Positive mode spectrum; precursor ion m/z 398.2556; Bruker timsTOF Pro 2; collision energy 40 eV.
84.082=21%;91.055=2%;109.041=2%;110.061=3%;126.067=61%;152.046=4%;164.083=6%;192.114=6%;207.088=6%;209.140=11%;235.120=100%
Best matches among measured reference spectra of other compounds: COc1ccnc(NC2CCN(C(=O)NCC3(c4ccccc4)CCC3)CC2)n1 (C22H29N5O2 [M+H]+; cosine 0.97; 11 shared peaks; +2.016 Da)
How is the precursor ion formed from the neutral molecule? [M+H]+
Formula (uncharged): C22H31N5O2
Which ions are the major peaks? 235.120 C11H15N4O2+, 209.140 C10H17N4O+, 207.088 C9H11N4O2+, 192.114 C10H14N3O+, 164.083 C8H10N3O+, 126.067 C5H8N3O+, 84.082 C5H10N+
Any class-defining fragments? 91.055 = benzyl/tropylium; 84.082 = tetrahydropyridinium (piperidine type)
Key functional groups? methoxy, urea, benzene ring, piperidine, pyrimidine
Top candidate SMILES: CC(C)(CNC(=O)N1CCC(Nc2nccc(OC)n2)CC1)Cc1ccccc1
Which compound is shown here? N-(2,2-dimethyl-3-phenylpropyl)-4-[(4-methoxypyrimidin-2-yl)amino]piperidine-1-carboxamide
